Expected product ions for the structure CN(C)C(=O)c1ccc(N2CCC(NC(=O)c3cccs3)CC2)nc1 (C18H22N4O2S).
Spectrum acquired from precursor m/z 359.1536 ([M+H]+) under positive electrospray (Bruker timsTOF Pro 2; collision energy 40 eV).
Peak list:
72.044	3
110.990	49
121.040	3
133.040	3
135.056	11
149.072	4
161.071	2
178.098	100
187.087	3
189.103	4
194.065	3
204.114	14
232.145	24
314.096	18
CCS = 190.7
